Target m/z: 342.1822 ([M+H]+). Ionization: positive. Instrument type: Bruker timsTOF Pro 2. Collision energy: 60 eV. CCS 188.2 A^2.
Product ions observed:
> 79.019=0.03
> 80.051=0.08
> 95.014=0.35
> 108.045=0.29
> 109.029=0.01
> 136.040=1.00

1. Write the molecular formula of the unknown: C19H23N3O3
2. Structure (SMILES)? C1CN(c2ccccc2OCC)CCN1C(=O)c1ccc(=O)n(C)c1
